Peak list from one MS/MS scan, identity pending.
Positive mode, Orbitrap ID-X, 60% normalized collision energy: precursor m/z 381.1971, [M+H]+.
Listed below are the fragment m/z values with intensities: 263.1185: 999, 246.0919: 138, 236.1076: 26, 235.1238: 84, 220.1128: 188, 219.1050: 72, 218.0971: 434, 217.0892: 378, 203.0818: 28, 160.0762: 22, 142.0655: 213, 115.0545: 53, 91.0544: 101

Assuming [M+H]+, subtracting the adduct gives 381.1971 - 1.0073 = 380.1898 Da for the neutral.
Candidate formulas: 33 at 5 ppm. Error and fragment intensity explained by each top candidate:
C15H26F6N2O2 -0.1 ppm, 85%
C23H25FN2O2 -0.5 ppm, 100%
C26H24N2O +2.5 ppm, 99%
Tie-break: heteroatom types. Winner C26H24N2O (+2.5 ppm, RDBE 16); runner-up C23H25FN2O2 needs more element kinds.
Major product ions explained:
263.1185 C17H15N2O+, loss of C9H10
246.0919 C17H12NO+, loss of C9H13N
220.1128 C16H14N+, loss of C10H11NO
218.0971 C16H12N+, loss of C10H13NO
217.0892 C16H11N+, loss of C10H14NO
142.0655 C10H8N+, loss of C16H17NO
91.0544 C7H7+, loss of C19H18N2O; benzyl/tropylium
Identified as CCC(NC(=O)c1c(C)c(-c2ccccc2)nc2ccccc12)c1ccccc1 (molecular formula C26H24N2O).
